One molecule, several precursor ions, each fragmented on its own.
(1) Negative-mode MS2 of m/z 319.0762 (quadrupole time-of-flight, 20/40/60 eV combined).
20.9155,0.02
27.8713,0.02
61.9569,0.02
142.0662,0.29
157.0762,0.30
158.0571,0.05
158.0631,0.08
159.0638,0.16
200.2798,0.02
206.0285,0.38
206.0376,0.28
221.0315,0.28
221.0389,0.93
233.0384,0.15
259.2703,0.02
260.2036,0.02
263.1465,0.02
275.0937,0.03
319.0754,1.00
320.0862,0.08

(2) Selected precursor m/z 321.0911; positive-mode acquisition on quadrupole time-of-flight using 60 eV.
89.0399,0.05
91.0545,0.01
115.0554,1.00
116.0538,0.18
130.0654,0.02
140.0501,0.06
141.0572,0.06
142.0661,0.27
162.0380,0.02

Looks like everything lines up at 320.0835 from 319.0762 as [M-H]-; 320.0838 from 321.0911 as [M+H]+ neutral.
What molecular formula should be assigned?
C15H16N2O4S
Main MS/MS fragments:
from the [M-H]- precursor, 233.0384 C11H9N2O2S-, 221.0389 C10H9N2O2S-, 142.0662 C10H8N-
2D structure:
Cc1cnc2c(S(=O)(=O)NC3CC(C(=O)O)C3)cccc2c1
